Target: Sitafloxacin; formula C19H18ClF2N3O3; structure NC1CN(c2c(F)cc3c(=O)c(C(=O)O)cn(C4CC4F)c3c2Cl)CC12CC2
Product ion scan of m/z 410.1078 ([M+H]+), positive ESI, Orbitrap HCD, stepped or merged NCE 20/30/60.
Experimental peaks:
59.0289,0.32
67.0539,0.21
190.0462,0.19
194.0039,0.21
199.0427,0.25
206.0168,0.30
221.9992,0.25
225.0460,0.17
234.0117,0.27
254.0181,0.18
262.0670,0.65
281.0297,0.84
290.0626,0.38
349.0922,1.00
393.0821,1.00
410.1089,0.20
